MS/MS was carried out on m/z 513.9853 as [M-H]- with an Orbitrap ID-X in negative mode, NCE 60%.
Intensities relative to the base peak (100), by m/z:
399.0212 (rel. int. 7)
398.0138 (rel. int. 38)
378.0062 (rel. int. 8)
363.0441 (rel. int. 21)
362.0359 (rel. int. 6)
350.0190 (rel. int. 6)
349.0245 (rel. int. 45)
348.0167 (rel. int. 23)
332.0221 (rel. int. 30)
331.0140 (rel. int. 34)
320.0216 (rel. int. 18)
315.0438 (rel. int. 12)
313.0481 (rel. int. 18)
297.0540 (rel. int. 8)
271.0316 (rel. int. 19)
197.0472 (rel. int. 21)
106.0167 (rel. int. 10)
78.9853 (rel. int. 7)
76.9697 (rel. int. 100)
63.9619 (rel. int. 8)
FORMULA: C20H13Cl2F2N3O5S
CLASS: Organoheterocyclic compounds > Benzofurans > Dibenzofurans
SMILES: CS(=O)(=O)Nc1ccc2oc3c(OC(F)F)ccc(C(=O)Nc4c(Cl)cncc4Cl)c3c2c1
NAME: Oglemilast
